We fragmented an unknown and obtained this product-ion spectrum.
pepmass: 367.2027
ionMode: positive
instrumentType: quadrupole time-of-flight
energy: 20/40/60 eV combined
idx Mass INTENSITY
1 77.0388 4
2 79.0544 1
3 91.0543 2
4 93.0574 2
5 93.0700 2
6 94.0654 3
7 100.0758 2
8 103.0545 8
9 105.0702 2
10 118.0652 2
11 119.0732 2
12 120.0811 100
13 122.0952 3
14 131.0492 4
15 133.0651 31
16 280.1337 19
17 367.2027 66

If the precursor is [M+H]+, then M = 367.2027 - 1.0073 = 366.1954 Da.
We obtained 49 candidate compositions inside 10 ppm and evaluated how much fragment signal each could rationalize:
C19H27FN2O4 -0.2 ppm, 88%
C22H26N2O3 +3.0 ppm, 98%
C17H27ClN6O +5.3 ppm, 98%
C16H27N6O2P +5.8 ppm, 98%
C15H23FN8O2 +7.2 ppm, 98%
Candidate C22H26N2O3 preferred (+3.0 ppm, RDBE 11); candidates such as C17H27ClN6O achieve the same coverage only with more heteroatom kinds.
Peak-by-peak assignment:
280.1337 C18H18NO2+, loss of morpholine (C4H9NO)
133.0651 C9H9O+, loss of C13H18N2O2
131.0492 C9H7O+, loss of C13H20N2O2
122.0952 C8H12N+, loss of C14H15NO3
120.0811 C8H10N+, loss of C14H17NO3
103.0545 C8H7+, loss of C14H20N2O3
77.0388 C6H5+, loss of C16H22N2O3; phenyl
For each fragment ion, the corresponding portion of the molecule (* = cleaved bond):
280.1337 *CCc1ccc(NC(=O)Cc2ccc3c(c2)CCO3)cc1
133.0651 *Cc1ccc2c(c1)CCO2
131.0492 *Cc1ccc2c(c1)CCO2
122.0952 *CCc1ccc(N*)cc1
Compound: O=C(Cc1ccc2c(c1)CCO2)Nc1ccc(CCN2CCOCC2)cc1; Formula: C22H26N2O3
